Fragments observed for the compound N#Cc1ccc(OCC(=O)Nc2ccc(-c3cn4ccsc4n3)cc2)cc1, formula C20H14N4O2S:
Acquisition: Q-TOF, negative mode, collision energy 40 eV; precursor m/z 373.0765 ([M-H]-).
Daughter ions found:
# Tall (over 30%)
118.030
# Medium (5 to 30%)
315.072,215.029
# Short (up to 5%)
90.035
